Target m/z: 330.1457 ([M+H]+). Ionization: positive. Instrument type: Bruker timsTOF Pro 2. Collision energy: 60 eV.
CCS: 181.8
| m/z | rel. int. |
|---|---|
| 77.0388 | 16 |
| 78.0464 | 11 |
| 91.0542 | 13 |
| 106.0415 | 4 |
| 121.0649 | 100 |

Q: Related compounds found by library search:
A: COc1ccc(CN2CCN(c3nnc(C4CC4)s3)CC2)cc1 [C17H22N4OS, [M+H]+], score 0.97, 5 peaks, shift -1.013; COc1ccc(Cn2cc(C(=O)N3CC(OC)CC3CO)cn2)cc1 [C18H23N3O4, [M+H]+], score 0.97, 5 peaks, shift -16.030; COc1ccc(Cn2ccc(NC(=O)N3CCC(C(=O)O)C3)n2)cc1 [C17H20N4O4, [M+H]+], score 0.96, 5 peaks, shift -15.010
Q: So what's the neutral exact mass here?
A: 329.1376
Q: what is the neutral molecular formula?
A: C17H19N3O4
Q: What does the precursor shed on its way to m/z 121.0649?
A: C9H11N3O3
Q: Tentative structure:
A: COc1ccc(Cn2cc(C(=O)N3CCC(C(=O)O)C3)cn2)cc1
Q: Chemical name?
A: 1-{1-[(4-methoxyphenyl)methyl]-1H-pyrazole-4-carbonyl}pyrrolidine-3-carboxylic acid
